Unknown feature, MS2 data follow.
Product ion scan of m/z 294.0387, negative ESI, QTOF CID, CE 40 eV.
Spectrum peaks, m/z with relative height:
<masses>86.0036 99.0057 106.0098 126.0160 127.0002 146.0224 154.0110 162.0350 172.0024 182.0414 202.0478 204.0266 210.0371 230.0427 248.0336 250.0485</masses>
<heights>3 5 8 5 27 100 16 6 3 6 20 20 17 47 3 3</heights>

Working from [M-H]-: M = 294.0387 + 1.0073 = 295.0460 Da.
Formula: C14H8F3NO3, +1.2 ppm, RDBE 10 (one of 59 candidates at 10 ppm).
Reading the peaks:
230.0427 C13H6F2NO-, loss of CHFO2
202.0478 C12H6F2N-, loss of C2HFO3
154.0110 C7H2F2NO-, loss of C7H5FO2
146.0224 C6H3F3N-, loss of C8H4O3
106.0098 C6HFN-, loss of C8H6F2O3
Result: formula C14H8F3NO3, SMILES c1c(C(=O)O)cccc1C(=O)Nc1cc(F)c(F)cc1F
